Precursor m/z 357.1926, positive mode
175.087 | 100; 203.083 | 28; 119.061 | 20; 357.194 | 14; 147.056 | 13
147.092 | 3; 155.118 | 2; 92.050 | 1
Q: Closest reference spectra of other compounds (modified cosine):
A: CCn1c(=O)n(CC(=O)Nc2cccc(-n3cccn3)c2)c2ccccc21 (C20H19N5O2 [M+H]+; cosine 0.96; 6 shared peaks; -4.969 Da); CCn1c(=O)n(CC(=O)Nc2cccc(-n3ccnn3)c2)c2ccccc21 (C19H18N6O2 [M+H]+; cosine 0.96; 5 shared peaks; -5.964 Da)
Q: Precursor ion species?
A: [M+H]+
Q: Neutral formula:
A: C19H24N4O3
Q: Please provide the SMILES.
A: CCn1c(=O)n(CC(=O)N2CCCC3C(=O)N(C)CC32)c2ccccc21
Q: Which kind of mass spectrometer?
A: Bruker timsTOF Pro 2
Q: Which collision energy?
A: stepped 20/40/60 eV
Q: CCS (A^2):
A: 187.9
